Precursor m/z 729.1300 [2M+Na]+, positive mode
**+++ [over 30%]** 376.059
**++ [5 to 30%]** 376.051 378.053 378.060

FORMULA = C16H17Cl2N3O2
FRAGMENTS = 376.059 C16H17Cl2N3NaO2+
INSTRUMENT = Bruker timsTOF Pro 2
COLLISION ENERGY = 60 eV
CCS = 260.5
